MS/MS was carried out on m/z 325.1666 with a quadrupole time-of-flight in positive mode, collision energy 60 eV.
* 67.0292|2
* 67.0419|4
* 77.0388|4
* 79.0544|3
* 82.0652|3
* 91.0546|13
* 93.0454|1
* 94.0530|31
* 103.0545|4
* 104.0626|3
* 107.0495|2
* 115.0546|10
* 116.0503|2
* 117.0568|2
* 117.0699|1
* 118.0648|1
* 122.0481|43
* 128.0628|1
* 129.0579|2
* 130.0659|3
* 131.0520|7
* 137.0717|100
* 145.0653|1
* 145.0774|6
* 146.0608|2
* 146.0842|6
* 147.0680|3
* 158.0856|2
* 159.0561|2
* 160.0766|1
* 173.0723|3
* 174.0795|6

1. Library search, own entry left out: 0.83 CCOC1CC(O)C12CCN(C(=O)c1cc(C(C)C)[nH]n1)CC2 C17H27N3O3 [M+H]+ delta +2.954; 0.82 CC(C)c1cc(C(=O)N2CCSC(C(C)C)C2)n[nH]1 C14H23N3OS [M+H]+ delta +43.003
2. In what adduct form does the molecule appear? [M+H]+
3. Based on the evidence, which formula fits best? C18H20N4O2
4. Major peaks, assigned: 115.0546 C9H7+, 94.0530 C5H6N2+, 91.0546 C7H7+
5. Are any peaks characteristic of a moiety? 77.0388 = phenyl
6. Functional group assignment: methoxy; benzene ring; pyrazole
7. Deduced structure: C(C)(C)c1cc(-c2nc(C3(c4cccc(OC)c4)CC3)no2)n[nH]1
